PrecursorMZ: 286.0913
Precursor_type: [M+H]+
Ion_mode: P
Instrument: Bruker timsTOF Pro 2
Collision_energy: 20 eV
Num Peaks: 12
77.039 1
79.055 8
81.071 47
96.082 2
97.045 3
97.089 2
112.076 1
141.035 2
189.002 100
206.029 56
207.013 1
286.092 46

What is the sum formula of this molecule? C13H16FNO3S. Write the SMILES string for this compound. c1(S(=O)(=O)N2C3CCC2CC3)cccc(F)c1OC.
